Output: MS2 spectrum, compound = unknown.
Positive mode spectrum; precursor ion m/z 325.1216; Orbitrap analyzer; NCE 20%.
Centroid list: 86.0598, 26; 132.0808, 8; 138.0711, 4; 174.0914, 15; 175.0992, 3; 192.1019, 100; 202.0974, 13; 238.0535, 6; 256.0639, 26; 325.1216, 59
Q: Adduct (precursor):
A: [M+H]+
Q: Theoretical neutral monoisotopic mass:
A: 324.1144
Q: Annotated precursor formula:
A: C15H21N2O4S+
Q: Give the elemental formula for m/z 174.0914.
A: C11H12NO+
Q: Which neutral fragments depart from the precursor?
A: C4H9NO (morpholine) to 238.0535
Q: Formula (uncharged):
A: C15H20N2O4S
Q: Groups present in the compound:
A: amide; sulfonamide; benzene ring; morpholine
Q: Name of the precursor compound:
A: 1-[5-METHYL-6-(MORPHOLINE-4-SULFONYL)-2,3-DIHYDRO-1H-INDOL-1-YL]ETHAN-1-ONE
Q: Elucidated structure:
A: CC(=O)N1CCc2cc(C)c(S(=O)(=O)N3CCOCC3)cc21
